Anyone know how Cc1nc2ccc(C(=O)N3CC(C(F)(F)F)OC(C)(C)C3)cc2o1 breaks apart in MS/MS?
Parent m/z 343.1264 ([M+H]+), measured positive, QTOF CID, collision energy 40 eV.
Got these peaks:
mz,intensity,formula
104.050,12,
132.045,4,
146.061,20,
156.064,3,
160.040,100,C9H6NO2+
188.108,2,
Collision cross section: 176.6
